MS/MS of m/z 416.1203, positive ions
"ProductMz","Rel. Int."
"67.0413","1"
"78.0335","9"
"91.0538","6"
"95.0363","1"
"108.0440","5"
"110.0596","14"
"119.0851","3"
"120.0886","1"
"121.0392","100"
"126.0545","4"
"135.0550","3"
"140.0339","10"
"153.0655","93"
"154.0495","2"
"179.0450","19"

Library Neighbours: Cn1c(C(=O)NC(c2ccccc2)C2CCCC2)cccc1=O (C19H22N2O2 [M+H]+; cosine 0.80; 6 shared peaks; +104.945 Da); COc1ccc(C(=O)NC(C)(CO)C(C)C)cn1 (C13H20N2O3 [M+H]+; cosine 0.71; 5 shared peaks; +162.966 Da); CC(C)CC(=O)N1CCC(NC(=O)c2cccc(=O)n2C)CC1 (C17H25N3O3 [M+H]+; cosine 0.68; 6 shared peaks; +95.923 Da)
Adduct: [M+H]+
Formula: C21H16F3N3O3
Fragments: 179.0450 C8H7N2O3+; 153.0655 C7H9N2O2+; 121.0392 C6H5N2O+; 110.0596 C6H8NO+; 108.0440 C6H6NO+; 78.0335 C5H4N+
Groups: amide, imide, methoxy, urea, benzene ring, pyridine, trifluoromethyl
Name: S1P1 Agonist III
Smiles: C(=O)(NC(=O)c1cnccc1OC)Nc1ccc(-c2ccccc2)c(C(F)(F)F)c1
Instrument: Orbitrap ID-X
Collision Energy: NCE 60%
